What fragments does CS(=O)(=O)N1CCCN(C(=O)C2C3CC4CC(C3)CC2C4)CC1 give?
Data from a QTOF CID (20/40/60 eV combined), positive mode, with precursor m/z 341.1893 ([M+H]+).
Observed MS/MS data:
| mz | Abund | Ion |
| --- | --- | --- |
| 79.055 | 27 | C6H7+ |
| 93.071 | 72 | C7H9+ |
| 101.108 | 21 | C5H13N2+ |
| 107.086 | 47 | C8H11+ |
| 135.118 | 999 | C10H15+ |
| 163.113 | 51 | C11H15O+ |
| 179.086 | 358 |  |
| 341.190 | 613 | C17H29N2O3S+ |
Collision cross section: 173.5
